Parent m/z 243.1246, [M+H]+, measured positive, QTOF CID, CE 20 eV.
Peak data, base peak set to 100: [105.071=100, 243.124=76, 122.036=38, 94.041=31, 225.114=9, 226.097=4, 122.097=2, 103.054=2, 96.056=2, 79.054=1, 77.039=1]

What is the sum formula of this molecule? C13H14N4O
Structure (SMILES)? Nc1nccnc1C(=O)NCCc1ccccc1
